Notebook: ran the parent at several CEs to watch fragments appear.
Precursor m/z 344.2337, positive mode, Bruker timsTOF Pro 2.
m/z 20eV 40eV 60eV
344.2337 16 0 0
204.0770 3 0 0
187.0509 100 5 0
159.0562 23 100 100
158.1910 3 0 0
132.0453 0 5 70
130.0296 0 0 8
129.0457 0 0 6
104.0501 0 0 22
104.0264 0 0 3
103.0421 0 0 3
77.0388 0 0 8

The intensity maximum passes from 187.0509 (C10H7N2O2+) at low energy to 159.0562 (C9H7N2O+) at high energy.
What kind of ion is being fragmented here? [M+H]+. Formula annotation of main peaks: 187.0509 C10H7N2O2+; 159.0562 C9H7N2O+. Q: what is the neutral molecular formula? C20H29N3O2. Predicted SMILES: CC(C)CCC(NC(=O)Cn1ncc2ccccc2c1=O)C(C)(C)C.
